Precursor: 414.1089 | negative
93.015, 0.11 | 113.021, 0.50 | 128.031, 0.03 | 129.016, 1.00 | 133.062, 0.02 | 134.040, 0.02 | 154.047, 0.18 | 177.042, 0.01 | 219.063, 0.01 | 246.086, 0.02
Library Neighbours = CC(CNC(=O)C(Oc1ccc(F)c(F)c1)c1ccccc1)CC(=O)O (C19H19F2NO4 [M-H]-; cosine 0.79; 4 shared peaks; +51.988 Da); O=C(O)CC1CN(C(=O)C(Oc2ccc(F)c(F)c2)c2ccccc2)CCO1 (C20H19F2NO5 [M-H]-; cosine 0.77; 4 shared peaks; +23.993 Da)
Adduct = [M-H]-
Candidate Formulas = C21H19F2N3O2S (-1.0 ppm), C12H19F6N3O6 (-3.9 ppm), C17H19F2N3O7 (-7.1 ppm), C19H16ClF2N7 (+9.2 ppm), C12H24ClFN7O2PS (+9.5 ppm); 193 CHNOPSFCl formulas within 10 ppm
Formula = C21H19F2N3O2S
Smiles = c12nc(N)sc1CC(NC(=O)C(Oc1ccc(F)c(F)c1)c1ccccc1)CC2
Name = N-[(6S)-2-amino-4,5,6,7-tetrahydro-1,3-benzothiazol-6-yl]-2-(3,4-difluorophenoxy)-2-phenylacetamide
Instrument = Bruker timsTOF Pro 2
Collision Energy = 60 eV
Ccs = 198.2
